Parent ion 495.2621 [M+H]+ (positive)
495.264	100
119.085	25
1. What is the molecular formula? C28H30N8O
2. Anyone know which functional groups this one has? tertiary amine, benzene ring, pyridine, indole, piperidine, morpholine, pyrazole
3. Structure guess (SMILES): c1cncc(CN2CCC(n3ncc4c(N5CCOCC5)nc(-c5ccc6[nH]ccc6c5)nc43)CC2)c1
4. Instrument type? Orbitrap ID-X
5. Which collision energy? NCE 20
